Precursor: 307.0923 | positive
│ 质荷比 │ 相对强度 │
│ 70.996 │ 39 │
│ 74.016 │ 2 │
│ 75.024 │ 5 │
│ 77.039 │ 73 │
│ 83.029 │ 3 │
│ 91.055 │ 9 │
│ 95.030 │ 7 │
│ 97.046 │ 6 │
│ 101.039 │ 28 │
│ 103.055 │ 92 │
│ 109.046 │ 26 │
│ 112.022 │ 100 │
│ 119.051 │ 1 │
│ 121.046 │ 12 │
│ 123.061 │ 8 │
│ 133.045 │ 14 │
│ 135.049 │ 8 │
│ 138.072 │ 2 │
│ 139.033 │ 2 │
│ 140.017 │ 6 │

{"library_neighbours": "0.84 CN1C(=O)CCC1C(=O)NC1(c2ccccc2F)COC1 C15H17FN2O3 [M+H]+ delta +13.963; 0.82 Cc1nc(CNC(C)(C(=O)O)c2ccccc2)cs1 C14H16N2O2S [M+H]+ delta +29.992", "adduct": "[M+H]+", "candidate_formulas": "C10H18F3O5P (+2.1 ppm), C13H9F3N6 (+3.1 ppm), C15H15FN2O2S (+3.9 ppm); 65 CHNOPSFCl formulas within 10 ppm", "formula": "C15H15FN2O2S", "groups": "amide; benzene ring; thiazole; aryl fluoride", "smiles": "Cc1nc(CC(=O)NC2(c3ccccc3F)COC2)cs1", "instrument": "Bruker timsTOF Pro 2", "collision_energy": "60 eV", "ccs": "171.8"}
